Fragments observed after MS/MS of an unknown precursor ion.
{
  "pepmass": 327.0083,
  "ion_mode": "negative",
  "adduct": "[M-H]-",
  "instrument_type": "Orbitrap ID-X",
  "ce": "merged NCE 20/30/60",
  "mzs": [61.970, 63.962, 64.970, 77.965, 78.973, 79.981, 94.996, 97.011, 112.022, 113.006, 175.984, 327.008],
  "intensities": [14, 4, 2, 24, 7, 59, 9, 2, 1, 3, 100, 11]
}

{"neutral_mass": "328.0163", "precursor_ion": "C10H10F3N2O3S2-", "fragments": "175.984 C5H6NO2S2-; 94.996 C5H3S-; 79.981 H2NO2S-; 78.973 HNO2S-; 77.965 NO2S-; 63.962 O2S-; 61.970 NOS-", "formula": "C10H11F3N2O3S2", "rdbe": "5", "groups": "amide; sulfonamide; thiophene; trifluoromethyl", "smiles": "NS(=O)(=O)c1ccc(CC(=O)NC2(C(F)(F)F)CC2)s1"}
